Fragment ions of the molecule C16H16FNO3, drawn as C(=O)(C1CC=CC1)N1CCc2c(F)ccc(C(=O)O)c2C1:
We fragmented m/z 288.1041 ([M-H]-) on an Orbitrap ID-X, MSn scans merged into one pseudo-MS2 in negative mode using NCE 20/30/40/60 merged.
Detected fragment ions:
41.9982=12 CNO-
95.0301=13 C6H4F-
148.0565=13 C9H7FN-
162.0360=51 C9H5FNO-
176.0515=46 C10H7FNO-
244.1138=82 C15H15FNO-
268.0973=9 C16H14NO3-
288.1036=100 C16H15FNO3-
